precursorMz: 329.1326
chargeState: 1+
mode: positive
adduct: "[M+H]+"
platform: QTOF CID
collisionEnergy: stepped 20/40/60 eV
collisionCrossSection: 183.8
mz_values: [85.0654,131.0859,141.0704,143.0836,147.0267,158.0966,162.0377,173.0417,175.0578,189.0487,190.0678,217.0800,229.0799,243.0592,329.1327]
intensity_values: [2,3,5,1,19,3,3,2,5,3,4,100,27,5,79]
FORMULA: C18H20N2O2S
SMILES: O=C(Nc1nc(-c2ccc3c(c2)CCC3)cs1)C1CCCOC1
NAME: N-[4-(2,3-dihydro-1H-inden-5-yl)-1,3-thiazol-2-yl]oxane-3-carboxamide
